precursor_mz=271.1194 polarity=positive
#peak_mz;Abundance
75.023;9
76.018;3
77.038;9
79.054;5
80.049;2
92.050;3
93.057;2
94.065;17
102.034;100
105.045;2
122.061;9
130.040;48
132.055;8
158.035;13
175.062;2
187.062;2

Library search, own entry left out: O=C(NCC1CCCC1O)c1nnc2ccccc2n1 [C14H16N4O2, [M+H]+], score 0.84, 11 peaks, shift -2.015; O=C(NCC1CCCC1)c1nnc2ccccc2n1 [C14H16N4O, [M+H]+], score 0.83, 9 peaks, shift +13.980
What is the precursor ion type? [M+H]+
Possible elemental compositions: C14H14N4O2 (+1.7 ppm), C11H18ClF3N2 (+3.9 ppm), C9H15ClN8 (+4.8 ppm), C8H16F2N4O4 (-6.8 ppm); 22 CHNOPSFCl formulas within 10 ppm
Give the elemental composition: C14H14N4O2
Identify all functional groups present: amide, alcohol, benzene ring, pyrrolidine
Write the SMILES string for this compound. O=C(c1nnc2ccccc2n1)N1CC(O)C2(CC2)C1
Instrument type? Bruker timsTOF Pro 2
Which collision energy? 40 eV
Collision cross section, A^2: 159.4
